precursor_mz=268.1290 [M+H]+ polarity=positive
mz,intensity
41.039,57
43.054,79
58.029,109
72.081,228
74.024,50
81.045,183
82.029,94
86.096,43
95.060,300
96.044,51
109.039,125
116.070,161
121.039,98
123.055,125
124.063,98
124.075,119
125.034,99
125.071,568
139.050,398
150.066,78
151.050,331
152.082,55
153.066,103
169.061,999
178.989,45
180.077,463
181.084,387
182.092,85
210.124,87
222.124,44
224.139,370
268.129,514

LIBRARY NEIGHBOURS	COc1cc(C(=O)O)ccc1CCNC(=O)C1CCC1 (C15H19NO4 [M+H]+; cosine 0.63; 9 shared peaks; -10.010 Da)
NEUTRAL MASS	267.1219
FORMULA	C12H17N3O4
PRECURSOR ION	C12H18N3O4+
SMILES	CCCN(CC(=O)O)C(=O)c1cnc2n1CCOC2
INSTRUMENT	Orbitrap ID-X
COLLISION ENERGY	NCE 45
